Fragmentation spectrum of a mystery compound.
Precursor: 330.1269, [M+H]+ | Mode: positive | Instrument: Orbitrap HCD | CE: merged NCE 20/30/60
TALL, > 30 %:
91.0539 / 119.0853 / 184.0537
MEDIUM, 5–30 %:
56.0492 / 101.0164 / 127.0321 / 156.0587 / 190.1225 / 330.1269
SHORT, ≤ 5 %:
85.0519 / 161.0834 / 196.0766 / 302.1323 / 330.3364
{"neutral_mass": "329.1198", "precursor_ion": "C17H20N3O2S+", "fragments": "184.0537 C7H10N3OS+; 119.0853 C9H11+; 91.0539 C7H7+", "diagnostic_ions": "91.0539 = benzyl/tropylium", "formula": "C17H19N3O2S", "rdbe": "10", "groups": "amide; lactam; benzene ring; piperazine; thiazole", "smiles": "CCC(C(=O)N1CCN(c2nccs2)C(=O)C1)c1ccccc1"}
